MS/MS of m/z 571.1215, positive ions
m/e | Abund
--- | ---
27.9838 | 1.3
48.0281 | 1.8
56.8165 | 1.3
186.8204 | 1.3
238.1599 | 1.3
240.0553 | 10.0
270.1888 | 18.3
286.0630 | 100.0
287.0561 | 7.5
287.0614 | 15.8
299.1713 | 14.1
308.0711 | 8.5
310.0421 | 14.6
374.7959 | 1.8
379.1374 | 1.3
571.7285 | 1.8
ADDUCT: [2M+H]+
NEUTRAL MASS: 285.0568
FORMULA: C13H13ClFNO3
INSTRUMENT: Bruker timsTOF Pro 2
COLLISION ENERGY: 20 eV
CCS: 221.8
